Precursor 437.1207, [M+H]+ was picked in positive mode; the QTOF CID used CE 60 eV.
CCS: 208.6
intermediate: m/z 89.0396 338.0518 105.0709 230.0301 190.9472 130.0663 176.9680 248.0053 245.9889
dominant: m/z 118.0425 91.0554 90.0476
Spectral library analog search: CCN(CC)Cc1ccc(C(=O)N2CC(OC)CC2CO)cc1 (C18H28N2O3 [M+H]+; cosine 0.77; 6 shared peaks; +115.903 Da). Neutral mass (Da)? 436.1121. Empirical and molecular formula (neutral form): C22H23Cl2FN2O2. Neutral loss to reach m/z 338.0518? C5H9NO. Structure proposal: O=C(c1ccc(CN2CCCC2)cc1)N1CCOC(c2cc(F)c(Cl)cc2Cl)C1. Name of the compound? 2-(2,4-dichloro-5-fluorophenyl)-4-{4-[(pyrrolidin-1-yl)methyl]benzoyl}morpholine.
